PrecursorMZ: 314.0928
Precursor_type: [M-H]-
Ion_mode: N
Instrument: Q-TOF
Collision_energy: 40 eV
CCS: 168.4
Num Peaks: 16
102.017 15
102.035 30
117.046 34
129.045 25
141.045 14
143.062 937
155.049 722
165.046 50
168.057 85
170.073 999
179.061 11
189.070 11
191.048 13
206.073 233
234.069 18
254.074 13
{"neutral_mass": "315.0995", "formula": "C14H13F4N3O", "name": "4,4,4-trifluoro-N-[1-(2-fluorophenyl)-3-methyl-1H-pyrazol-5-yl]butanamide", "smiles": "Cc1cc(NC(=O)CCC(F)(F)F)n(-c2ccccc2F)n1"}
